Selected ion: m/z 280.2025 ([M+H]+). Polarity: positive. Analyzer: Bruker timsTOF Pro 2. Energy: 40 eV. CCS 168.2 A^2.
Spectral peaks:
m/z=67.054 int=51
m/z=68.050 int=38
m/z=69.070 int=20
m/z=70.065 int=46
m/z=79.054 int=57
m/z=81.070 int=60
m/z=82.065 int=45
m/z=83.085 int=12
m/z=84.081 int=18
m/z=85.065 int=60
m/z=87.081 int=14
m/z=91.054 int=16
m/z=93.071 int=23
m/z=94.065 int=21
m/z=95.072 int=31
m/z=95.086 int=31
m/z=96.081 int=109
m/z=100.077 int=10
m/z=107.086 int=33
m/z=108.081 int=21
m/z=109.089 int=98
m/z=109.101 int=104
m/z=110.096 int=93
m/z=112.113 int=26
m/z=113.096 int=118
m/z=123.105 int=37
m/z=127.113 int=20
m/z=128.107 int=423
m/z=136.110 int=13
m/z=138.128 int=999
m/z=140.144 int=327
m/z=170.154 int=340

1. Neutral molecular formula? C15H25N3O2
2. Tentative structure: C1(c2noc(CN3CCCC3(CCC)COC)n2)CC1
3. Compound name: 3-cyclopropyl-5-{[2-(methoxymethyl)-2-propylpyrrolidin-1-yl]methyl}-1,2,4-oxadiazole
